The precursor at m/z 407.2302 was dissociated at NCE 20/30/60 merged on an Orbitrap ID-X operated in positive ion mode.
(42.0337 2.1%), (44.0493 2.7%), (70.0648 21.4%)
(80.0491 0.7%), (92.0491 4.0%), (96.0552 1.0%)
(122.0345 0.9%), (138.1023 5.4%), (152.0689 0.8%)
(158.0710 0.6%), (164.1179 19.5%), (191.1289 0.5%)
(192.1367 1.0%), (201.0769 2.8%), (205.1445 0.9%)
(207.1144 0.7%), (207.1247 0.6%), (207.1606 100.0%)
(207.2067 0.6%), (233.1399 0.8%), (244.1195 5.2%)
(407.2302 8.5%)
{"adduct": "[M+H]+", "formula": "C21H26N8O", "precursor_ion": "C21H27N8O+", "smiles": "C1(c2nnc3n2CCN(C(=O)Nc2ccn(Cc4ccncc4)n2)C3C)CCCC1"}
